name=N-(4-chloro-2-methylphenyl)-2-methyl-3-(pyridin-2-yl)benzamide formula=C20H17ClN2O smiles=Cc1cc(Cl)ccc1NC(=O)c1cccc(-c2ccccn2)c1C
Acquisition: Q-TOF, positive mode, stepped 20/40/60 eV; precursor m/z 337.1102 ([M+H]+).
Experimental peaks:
140.0265   14%
141.0699   3%
166.0655   4%
167.0735   60%
168.0216   2%
168.0807   35%
170.0969   16%
196.0761   72%
337.1107   100%
CCS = 188.0
